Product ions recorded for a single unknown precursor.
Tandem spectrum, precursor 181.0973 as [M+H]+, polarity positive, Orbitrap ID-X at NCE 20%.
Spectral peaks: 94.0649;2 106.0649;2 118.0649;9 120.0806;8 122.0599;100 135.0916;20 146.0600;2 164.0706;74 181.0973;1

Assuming [M+H]+, subtracting the adduct gives 181.0973 - 1.0073 = 180.0900 Da for the neutral.
Within 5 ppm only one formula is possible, C9H12N2O2, with an error of +0.8 ppm and RDBE 5.
With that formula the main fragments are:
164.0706 C9H10NO2+, loss of ammonia (H3N)
135.0916 C8H11N2+, loss of formic acid (or H2O + CO) (CH2O2)
120.0806 C8H10N+, loss of CH3NO2; phenylalanine immonium
118.0649 C8H8N+, loss of CH5NO2
Product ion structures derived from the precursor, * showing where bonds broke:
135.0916 *C(N)Cc1ccc(N)cc1
This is 4-Amino-L-Phenylalanine (C9H12N2O2): Nc1ccc(CC(N)C(=O)O)cc1
Where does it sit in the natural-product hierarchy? Amino acids and Peptides / Small peptides / Aminoacids
